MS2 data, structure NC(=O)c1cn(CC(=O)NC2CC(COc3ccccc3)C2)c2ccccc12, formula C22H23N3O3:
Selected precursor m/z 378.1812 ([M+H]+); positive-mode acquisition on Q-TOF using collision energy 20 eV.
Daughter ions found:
361.155 ... 100
378.182 ... 92
241.134 ... 74
335.175 ... 71
130.066 ... 48
175.087 ... 32
284.139 ... 24
201.067 ... 17
